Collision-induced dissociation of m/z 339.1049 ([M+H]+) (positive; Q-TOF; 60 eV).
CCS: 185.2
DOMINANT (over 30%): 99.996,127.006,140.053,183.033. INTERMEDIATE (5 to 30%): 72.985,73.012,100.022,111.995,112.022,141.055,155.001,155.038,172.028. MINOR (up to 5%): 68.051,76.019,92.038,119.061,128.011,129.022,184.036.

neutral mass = 338.0968
formula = C15H19ClN4OS
fragments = 183.033 C8H8ClN2O+; 172.028 C6H7ClN3O+; 155.001 C6H4ClN2O+; 140.053 C7H10NS+; 129.022 C5H6ClN2+; 127.006 C5H4ClN2+; 111.995 C5H3ClN+; 100.022 C4H6NS+
groups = amide, pyridine, thiazole, aryl chloride
smiles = CC(C)(NC(=O)c1cnc(NCC)c(Cl)c1)c1nc(C)cs1
